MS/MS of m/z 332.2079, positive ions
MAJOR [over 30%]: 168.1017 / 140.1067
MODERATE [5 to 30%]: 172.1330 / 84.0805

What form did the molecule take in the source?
[M+H]+
Give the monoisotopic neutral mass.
331.2008
Which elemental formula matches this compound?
C17H25N5O2
Key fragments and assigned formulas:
168.1017 C9H14NO2+, 140.1067 C8H14NO+, 84.0805 C5H10N+
Structure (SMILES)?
CCC(=O)N1CCCCC1C(=O)N1CCN(c2ncccn2)CC1
Instrument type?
Orbitrap ID-X
Collision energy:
NCE 20%
